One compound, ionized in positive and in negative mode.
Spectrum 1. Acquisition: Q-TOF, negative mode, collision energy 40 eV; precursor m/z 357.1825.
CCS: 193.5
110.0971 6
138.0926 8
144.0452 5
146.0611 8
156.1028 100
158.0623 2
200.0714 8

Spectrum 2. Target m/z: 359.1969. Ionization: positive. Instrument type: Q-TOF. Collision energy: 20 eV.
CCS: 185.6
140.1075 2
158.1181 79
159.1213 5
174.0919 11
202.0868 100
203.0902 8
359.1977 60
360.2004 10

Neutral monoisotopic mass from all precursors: 358.1898 from 357.1825 as [M-H]-; 358.1896 from 359.1969 as [M+H]+.
{"formula": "C20H26N2O4", "fragments": "from the [M+H]+ precursor, 202.0868 C12H12NO2+, 174.0919 C11H12NO+, 158.1181 C8H16NO2+", "smiles": "O=C(O)CCC1CCCCN1C(=O)CCC1Cc2ccccc2NC1=O", "name": "3-{1-[3-(2-oxo-1,2,3,4-tetrahydroquinolin-3-yl)propanoyl]piperidin-2-yl}propanoic acid"}
